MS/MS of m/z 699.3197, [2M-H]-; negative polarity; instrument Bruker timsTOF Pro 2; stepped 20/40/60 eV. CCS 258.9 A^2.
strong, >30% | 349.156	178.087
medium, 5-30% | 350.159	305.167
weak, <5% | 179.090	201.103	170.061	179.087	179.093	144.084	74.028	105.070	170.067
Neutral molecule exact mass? 350.1630. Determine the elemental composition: C21H22N2O3. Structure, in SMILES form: Cc1ccccc1CN(CC(=O)O)C(=O)Cc1c[nH]c2cccc(C)c12.
